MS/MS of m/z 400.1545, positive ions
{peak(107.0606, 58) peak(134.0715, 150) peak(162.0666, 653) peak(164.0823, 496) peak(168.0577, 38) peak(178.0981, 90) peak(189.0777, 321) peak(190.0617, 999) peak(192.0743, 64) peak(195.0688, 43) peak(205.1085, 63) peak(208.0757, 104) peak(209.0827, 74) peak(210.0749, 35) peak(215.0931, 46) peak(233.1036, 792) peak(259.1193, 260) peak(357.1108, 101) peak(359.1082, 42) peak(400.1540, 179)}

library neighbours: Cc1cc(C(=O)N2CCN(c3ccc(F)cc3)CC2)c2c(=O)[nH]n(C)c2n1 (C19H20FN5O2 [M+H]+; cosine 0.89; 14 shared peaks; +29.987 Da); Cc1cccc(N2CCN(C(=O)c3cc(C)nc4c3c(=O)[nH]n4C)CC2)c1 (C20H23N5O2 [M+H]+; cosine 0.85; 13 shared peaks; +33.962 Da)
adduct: [M+H]+
formula: C20H22ClN5O2
fragments: 233.1036 C11H13N4O2+, 190.0617 C9H8N3O2+, 189.0777 C9H9N4O+, 164.0823 C8H10N3O+, 162.0666 C8H8N3O+
smiles: Cc1cc(C(=O)N2CCN(c3cc(Cl)ccc3C)CC2)c2c(=O)[nH]n(C)c2n1
instrument: Bruker timsTOF Pro 2
collision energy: 40 eV
ccs: 196.6
